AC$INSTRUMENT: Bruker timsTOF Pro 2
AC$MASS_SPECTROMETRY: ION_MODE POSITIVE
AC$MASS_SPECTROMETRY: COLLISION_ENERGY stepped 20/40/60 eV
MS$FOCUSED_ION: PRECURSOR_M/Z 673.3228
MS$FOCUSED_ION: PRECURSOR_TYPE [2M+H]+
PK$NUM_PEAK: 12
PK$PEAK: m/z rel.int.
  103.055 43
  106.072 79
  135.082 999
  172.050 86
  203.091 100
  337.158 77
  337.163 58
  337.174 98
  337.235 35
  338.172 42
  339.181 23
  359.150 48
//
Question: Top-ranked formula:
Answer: C19H20N4O2
Question: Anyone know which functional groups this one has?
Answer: amide; methoxy; benzene ring
Question: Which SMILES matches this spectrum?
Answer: COc1ccc(C(C)N(C)C(=O)c2cnn(-c3ccccc3)n2)cc1
Question: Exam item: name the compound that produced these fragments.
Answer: N-[1-(4-methoxyphenyl)ethyl]-N-methyl-2-phenyl-2H-1,2,3-triazole-4-carboxamide
